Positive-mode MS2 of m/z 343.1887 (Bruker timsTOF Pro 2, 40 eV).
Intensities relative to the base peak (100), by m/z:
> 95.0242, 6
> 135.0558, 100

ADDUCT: [M+H]+
NEUTRAL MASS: 342.1804
FORMULA: C17H22N6O2
FRAGMENTS: 135.0558 C7H7N2O+; 95.0242 C4H3N2O+
SMILES: CN(C)c1nc(O)cc(C2CCN(C(=O)c3cnn(C4CC4)c3)C2)n1
